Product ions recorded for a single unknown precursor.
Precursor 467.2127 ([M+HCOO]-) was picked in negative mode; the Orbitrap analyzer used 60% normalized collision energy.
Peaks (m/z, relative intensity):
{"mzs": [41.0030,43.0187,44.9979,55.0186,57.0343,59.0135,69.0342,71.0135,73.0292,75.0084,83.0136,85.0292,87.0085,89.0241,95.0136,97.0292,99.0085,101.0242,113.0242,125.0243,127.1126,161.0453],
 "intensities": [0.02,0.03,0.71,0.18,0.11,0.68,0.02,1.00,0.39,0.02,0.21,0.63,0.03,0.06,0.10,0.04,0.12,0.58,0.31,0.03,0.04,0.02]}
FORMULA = C19H34O10
SMILES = C=CC(CCCCC)OC1OC(COC2OCC(O)C(O)C2O)C(O)C(O)C1O
NAME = 1-Octen-3-yl primeveroside
REPORTED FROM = Sedum sarmentosum, Trifolium subterraneum, Trifolium resupinatum, among others
